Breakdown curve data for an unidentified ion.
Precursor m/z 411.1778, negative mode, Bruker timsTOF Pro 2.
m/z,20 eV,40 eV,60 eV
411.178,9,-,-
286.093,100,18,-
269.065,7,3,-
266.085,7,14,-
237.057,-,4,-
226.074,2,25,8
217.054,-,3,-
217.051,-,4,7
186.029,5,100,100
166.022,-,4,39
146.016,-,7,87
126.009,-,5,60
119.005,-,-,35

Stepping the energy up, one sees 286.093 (C11H11F3N5O-) lose its lead to 186.029 (C7H3F3N3-).
Question: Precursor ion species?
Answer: [M-H]-
Question: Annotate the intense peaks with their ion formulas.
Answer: 286.093 C11H11F3N5O-; 186.029 C7H3F3N3-; 166.022 C7H2F2N3-; 146.016 C7HFN3-
Question: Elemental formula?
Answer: C18H23F3N6O2
Question: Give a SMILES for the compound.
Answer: O=C(CCNC(=O)NC1CCCCC1)NCc1nnc2ccc(C(F)(F)F)cn12
Question: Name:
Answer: 3-[(cyclohexylcarbamoyl)amino]-N-{[6-(trifluoromethyl)-[1,2,4]triazolo[4,3-a]pyridin-3-yl]methyl}propanamide
